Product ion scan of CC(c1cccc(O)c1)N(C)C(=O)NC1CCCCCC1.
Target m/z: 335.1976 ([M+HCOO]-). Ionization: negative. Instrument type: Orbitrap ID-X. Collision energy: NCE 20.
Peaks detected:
above 30% of base peak: 289.192 [C17H25N2O2-]
5-30%: 44.998
below 5%: 150.093 [C9H12NO-]
